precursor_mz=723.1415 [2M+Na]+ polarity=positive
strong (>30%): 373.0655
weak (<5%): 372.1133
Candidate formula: C16H18N2O3S2
Instrument: Bruker timsTOF Pro 2
Which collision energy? 20/40/60 eV combined
Collision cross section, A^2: 258.3
